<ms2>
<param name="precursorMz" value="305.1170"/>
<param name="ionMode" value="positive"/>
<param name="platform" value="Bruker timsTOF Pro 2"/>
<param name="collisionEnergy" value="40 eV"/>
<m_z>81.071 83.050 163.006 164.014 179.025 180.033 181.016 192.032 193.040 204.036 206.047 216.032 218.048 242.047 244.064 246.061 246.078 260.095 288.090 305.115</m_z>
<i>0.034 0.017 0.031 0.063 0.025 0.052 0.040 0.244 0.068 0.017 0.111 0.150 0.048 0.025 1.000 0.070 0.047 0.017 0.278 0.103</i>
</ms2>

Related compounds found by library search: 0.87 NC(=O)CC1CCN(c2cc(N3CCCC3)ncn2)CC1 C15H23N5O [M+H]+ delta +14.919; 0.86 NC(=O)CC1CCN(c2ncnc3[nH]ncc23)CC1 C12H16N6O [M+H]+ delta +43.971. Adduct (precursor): [M+H]+. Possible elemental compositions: C20H16O3 (-0.7 ppm), C15H17ClN4O (+2.1 ppm), C10H23ClFN2O3P (-7.1 ppm); 53 CHNOPSFCl formulas within 10 ppm. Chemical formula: C15H17ClN4O. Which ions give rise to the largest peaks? 288.090 C15H15ClN3O+, 244.064 C13H11ClN3+, 216.032 C11H7ClN3+, 206.047 C10H9ClN3+, 192.032 C9H7ClN3+. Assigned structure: NC(=O)CC1CCN(c2ccc3cc(Cl)cnc3n2)CC1.
